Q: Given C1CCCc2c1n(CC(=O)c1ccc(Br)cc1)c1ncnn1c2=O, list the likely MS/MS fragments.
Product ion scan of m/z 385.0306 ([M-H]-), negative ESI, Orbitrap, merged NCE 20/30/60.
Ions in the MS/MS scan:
41.998[22](CNO-)  78.918[100](Br-)  149.071[18]  174.066[6](C9H8N3O-)  193.960[8]  202.084[19](C10H10N4O-)  236.965[33]  303.012[5]  330.023[40]  342.023[6]  358.017[81](C16H13BrN3O2-)  385.028[44](C17H14BrN4O2-)
